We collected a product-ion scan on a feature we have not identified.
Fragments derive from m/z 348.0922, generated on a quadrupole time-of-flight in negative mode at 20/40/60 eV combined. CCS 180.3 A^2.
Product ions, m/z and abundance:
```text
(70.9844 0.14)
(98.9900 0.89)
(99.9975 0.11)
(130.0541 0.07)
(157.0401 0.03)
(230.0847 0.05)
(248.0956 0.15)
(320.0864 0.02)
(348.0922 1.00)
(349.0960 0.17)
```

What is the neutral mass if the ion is [M-H]-? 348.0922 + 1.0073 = 349.0995 Da.
Of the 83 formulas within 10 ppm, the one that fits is C18H15N5OS (-0.7 ppm, RDBE 14).
Here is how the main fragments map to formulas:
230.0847 C16H10N2-, loss of C2H4N3OS
157.0401 C9H5N2O-, loss of C9H9N3S
130.0541 C8H6N2-, loss of C10H8N3OS
99.9975 C2H2N3S-, loss of C16H12N2O
Cleavage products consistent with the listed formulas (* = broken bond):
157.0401 *C(=O)Nc1cc(C#N)ccc1C
130.0541 *Nc1cc(C#N)ccc1C
99.9975 *Sc1nnc[nH]1
Conclusion: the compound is Cc1ccc(C#N)cc1NC(=O)c1ccc(CSc2nnc[nH]2)cc1, formula C18H15N5OS.
